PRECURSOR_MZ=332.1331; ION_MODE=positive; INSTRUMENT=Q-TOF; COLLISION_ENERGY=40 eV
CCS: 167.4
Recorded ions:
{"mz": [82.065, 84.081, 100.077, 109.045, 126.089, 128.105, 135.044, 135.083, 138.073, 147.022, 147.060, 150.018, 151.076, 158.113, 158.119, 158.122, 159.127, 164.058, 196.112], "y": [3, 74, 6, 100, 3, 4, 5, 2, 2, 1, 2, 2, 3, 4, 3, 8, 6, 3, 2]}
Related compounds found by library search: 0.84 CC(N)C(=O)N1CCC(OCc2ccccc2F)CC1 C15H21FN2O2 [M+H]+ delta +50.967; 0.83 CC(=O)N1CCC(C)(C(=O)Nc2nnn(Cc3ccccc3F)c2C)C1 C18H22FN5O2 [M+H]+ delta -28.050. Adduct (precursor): [M+H]+. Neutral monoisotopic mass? 331.1254. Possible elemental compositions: C15H22FNO4S (+1.4 ppm), C8H17ClF3N9 (+3.2 ppm), C10H23ClFN5O2S (+4.0 ppm), C13H21F4NO2S (+8.8 ppm); 52 CHNOPSFCl formulas within 10 ppm. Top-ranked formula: C15H22FNO4S. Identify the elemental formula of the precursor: C15H23FNO4S+. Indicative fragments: 109.045 = fluorobenzyl. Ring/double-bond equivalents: 5. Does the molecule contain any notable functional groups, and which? methoxy; sulfonamide; benzene ring; morpholine; aryl fluoride. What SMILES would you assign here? COCC1CN(S(=O)(=O)Cc2cccc(F)c2)CC(C)(C)O1. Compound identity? 4-[(3-fluorophenyl)methanesulfonyl]-6-(methoxymethyl)-2,2-dimethylmorpholine.
